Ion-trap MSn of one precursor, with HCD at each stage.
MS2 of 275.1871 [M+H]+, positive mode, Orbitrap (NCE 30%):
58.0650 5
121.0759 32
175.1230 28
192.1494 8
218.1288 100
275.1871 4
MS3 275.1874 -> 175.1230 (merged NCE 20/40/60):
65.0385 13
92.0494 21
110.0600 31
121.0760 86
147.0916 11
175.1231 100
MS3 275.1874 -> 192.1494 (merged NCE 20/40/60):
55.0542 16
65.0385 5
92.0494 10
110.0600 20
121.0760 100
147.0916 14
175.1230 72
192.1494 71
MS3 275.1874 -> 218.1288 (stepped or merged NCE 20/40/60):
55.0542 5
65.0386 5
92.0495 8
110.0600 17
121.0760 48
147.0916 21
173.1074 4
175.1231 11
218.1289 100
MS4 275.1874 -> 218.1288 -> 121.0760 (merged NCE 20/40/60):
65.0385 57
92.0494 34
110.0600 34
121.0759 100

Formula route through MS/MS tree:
C15H23N4O+ -(C4H8N2O)-> C11H15N2+
C15H23N4O+ -(C4H5NO)-> C11H18N3+
C15H23N4O+ -(C3H7N)-> C12H16N3O+ -(C5H7NO)-> C7H9N2+
FORMULA	C15H22N4O
SMILES	c1ccc(N2CCC(NC(=O)NC3CC3)CC2)nc1C
